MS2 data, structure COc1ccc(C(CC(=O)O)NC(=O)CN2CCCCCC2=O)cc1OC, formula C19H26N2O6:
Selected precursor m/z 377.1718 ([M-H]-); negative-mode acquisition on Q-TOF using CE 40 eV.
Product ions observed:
m/z (Th):
73.0412,95.0499,99.0198,151.0872,169.0984,224.0925
Intensity:
10,5,5,23,100,14
